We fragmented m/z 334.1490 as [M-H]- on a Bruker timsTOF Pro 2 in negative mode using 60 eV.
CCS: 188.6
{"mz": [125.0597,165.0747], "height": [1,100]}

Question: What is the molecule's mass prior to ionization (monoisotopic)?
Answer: 335.1555
Question: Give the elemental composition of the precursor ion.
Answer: C18H24NO3S-
Question: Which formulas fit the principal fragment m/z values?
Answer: 165.0747 C10H13S-
Question: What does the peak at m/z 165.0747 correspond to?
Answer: C10H13S-
Question: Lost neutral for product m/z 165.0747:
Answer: C8H11NO3
Question: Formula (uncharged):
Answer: C18H25NO3S
Question: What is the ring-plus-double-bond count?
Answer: 7
Question: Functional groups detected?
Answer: carboxylic acid; amide; thiophene
Question: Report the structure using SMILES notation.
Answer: O=C(NC1CCC(C(=O)O)CC1)c1csc(C2CCCCC2)c1
